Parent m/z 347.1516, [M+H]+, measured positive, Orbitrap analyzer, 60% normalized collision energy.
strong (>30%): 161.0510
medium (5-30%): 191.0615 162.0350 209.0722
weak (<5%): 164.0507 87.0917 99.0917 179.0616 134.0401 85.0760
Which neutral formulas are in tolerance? C17H19FN4O3 (+0.6 ppm), C17H27FO2S2 (+1.9 ppm), C12H22F4N4OS (-2.1 ppm); 34 CHNOPSFCl formulas within 5 ppm. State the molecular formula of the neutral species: C17H19FN4O3. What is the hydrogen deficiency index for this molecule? 10. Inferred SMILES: CC(=O)N1CCN(C(=O)Cn2cnc3cc(F)c(C)cc3c2=O)CC1.
